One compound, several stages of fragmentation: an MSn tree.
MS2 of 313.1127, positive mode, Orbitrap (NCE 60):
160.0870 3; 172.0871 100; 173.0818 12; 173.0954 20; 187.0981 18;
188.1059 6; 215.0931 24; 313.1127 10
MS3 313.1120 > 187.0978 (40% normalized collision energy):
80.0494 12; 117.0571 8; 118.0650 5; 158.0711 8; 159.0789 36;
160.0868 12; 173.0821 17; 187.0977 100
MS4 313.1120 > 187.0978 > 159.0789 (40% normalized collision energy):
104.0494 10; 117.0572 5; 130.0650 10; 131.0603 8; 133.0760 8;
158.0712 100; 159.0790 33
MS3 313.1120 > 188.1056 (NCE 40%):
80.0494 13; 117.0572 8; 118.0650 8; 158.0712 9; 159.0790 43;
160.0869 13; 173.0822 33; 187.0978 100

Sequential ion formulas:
C16H17N4OS+ -(C6H6OS)-> C10H11N4+ -(CH2N)-> C9H9N3+
C16H17N4OS+ -(C6H5OS)-> C10H12N4+
{"adduct": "[M+H]+", "formula": "C16H16N4OS", "smiles": "Cn1nc(-c2ccncc2)cc1CNC(=O)Cc1cccs1"}
